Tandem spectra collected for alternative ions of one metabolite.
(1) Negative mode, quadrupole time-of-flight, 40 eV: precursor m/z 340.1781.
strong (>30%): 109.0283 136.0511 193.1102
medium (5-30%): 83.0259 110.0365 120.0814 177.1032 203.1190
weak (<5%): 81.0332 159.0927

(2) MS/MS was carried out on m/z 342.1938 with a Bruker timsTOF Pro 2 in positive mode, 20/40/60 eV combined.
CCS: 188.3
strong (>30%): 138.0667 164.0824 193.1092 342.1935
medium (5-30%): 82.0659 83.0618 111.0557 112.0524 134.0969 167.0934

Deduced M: 341.1854 from 340.1781 as [M-H]-, 341.1865 from 342.1938 as [M+H]+.
Formula	C18H23N5O2
Fragments	from the [M-H]- precursor, 193.1102 C9H13N4O-, 136.0511 C6H6N3O-, 120.0814 C8H10N-, 110.0365 C4H4N3O-, 83.0259 C3H3N2O-
Smiles	Cc1cccc(C)c1NC(=O)CN1CCN(c2ncc[nH]c2=O)CC1
